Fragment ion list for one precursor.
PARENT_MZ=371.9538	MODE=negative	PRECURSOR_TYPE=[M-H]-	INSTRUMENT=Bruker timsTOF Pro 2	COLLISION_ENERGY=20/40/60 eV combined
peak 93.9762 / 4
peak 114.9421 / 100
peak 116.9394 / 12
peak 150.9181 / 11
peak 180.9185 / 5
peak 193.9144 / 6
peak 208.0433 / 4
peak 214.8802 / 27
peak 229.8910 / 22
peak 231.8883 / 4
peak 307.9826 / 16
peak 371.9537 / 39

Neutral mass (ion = [M-H]-): 371.9538 + 1.0073 = 372.9611 Da.
For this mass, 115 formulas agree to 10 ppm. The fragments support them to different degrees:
C10H13ClNO6PS2 +0.1 ppm, 94%
C11H13Cl2NO5S2 -0.4 ppm, 100%
C10H11Cl2FN3O3PS -2.4 ppm, 98%
C8H11Cl2F2NO7S +2.5 ppm, 98%
Candidate C11H13Cl2NO5S2 preferred (-0.4 ppm, RDBE 5); candidates such as C8H11Cl2F2NO7S achieve the same coverage only with more heteroatom kinds.
With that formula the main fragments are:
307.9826 C10H11ClNO4S2-, loss of CHClO
229.8910 C4H2Cl2NO2S2-, loss of C7H10O3
214.8802 C4HCl2O2S2-, loss of C7H11NO3
150.9181 C4HCl2S-, loss of C7H11NO5S
114.9421 C4ClS-, loss of C7H12ClNO5S
Which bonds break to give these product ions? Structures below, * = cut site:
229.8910 *NS(=O)(=O)c1cc(Cl)sc1Cl
214.8802 *S(=O)(=O)c1cc(Cl)sc1Cl
150.9181 *c1cc(Cl)sc1Cl
Everything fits O=C(O)C(CC1CCOC1)NS(=O)(=O)c1cc(Cl)sc1Cl, a C11H13Cl2NO5S2 molecule.
